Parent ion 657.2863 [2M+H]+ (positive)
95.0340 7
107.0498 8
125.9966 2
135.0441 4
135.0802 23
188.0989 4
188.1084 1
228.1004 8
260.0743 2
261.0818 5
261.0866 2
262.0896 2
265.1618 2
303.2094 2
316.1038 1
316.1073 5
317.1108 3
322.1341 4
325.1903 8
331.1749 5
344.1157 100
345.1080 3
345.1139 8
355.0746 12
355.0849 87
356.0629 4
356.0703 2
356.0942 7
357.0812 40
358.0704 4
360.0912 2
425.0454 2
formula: C16H19F3N2O2
smiles: CN(CC(F)(F)F)C(=O)C1CCCN1C(=O)Cc1ccccc1
instrument: Bruker timsTOF Pro 2
collision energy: 20/40/60 eV combined
ccs: 257.2
